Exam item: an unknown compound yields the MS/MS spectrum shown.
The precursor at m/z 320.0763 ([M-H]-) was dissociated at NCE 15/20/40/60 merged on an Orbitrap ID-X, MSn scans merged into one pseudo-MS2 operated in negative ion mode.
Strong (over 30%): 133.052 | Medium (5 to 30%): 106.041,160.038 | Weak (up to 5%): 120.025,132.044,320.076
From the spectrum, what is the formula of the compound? C14H10F3N5O
Which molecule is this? 3-{[1,2,4]TRIAZOLO[1,5-A]PYRIDIN-8-YL}-1-[3-(TRIFLUOROMETHYL)PHENYL]UREA
2D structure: O=C(Nc1cccc(C(F)(F)F)c1)Nc1cccn2ncnc12
